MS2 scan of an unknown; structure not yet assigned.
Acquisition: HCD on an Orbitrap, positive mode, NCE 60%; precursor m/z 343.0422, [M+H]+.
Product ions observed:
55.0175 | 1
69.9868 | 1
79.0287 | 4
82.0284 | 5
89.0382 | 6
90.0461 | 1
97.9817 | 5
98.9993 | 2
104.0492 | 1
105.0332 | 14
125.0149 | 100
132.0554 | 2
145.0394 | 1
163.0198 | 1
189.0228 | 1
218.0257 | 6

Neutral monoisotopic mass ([M+H]+): 343.0422 - 1.0073 = 342.0349 Da
Mass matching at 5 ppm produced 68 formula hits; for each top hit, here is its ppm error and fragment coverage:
C11H8F2N6O3S +0.8 ppm, 100%
C16H11ClN4OS +2.1 ppm, 100%
C15H11N4O2PS +2.6 ppm, 100%
No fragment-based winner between C16H11ClN4OS and C11H8F2N6O3S; C16H11ClN4OS is assigned (+2.1 ppm, RDBE 13).
Identify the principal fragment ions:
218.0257 C9H6N4OS+, loss of C7H6Cl
125.0149 C7H6Cl+, loss of C9H6N4OS; chlorobenzyl
89.0382 C7H5+, loss of C9H7ClN4OS
ID: Clc1cccc(CSc2nnc3ccc(-c4ccco4)nn23)c1  FORMULA: C16H11ClN4OS
